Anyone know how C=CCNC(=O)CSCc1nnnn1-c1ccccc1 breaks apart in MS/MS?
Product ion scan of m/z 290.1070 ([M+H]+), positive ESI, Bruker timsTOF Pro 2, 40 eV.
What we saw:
131.0613 100
132.0683 80
70.0655 59 C4H8N+
119.0615 57
163.0332 50
104.0504 33
77.0391 18 C6H5+
144.0492 12 C6H10NOS+
92.0501 12
87.0261 11
99.0270 8
117.0577 7
106.0659 7
68.0500 6 C4H6N+
116.0509 6
102.0380 5 C4H8NS+
85.0112 4
130.0322 4 C5H8NOS+
102.0013 4 C3H4NOS+
136.0222 4
